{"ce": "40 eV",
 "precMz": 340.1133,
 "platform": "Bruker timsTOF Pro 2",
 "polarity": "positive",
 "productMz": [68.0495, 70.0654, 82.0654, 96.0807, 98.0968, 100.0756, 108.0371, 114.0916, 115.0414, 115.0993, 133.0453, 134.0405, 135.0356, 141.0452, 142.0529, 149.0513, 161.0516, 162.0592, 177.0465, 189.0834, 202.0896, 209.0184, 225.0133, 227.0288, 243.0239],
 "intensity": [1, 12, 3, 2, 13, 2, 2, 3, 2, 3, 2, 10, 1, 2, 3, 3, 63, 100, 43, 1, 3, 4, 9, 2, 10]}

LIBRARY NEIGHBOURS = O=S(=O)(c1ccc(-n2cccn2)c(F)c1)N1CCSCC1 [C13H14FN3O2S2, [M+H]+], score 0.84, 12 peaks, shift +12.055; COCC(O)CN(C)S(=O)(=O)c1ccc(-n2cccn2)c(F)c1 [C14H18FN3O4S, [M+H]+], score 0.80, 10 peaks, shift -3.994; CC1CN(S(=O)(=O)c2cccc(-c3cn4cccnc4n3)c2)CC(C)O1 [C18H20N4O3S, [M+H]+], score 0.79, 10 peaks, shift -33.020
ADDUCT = [M+H]+
NEUTRAL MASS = 339.1053
CANDIDATE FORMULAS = C14H17N3O7 (-1.8 ppm), C15H18FN3O3S (+2.2 ppm), C13H20F2NO5P (+3.9 ppm); 75 CHNOPSFCl formulas within 10 ppm
FORMULA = C15H18FN3O3S
GROUPS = sulfonamide, benzene ring, morpholine, pyrazole, aryl fluoride
SMILES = CC1CN(S(=O)(=O)c2ccc(-n3cccn3)c(F)c2)CC(C)O1
